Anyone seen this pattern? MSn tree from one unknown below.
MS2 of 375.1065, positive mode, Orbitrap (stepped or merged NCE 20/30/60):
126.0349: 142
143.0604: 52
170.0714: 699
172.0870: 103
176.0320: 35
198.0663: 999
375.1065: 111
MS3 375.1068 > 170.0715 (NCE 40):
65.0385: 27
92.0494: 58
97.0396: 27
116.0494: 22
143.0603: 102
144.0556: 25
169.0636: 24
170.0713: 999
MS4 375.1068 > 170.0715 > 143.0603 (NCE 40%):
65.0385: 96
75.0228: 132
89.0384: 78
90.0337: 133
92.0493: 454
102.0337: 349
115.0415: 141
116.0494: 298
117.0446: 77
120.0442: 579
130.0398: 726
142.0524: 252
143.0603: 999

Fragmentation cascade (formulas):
C18H14F3N4O2+ -(C8H6F3NO2)-> C10H8N3+ -(CHN)-> C9H7N2+
{"adduct": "[M+H]+", "formula": "C18H13F3N4O2", "smiles": "O=C(Nc1ccc(OC(F)F)cc1F)c1cccc(Nc2ncccn2)c1"}
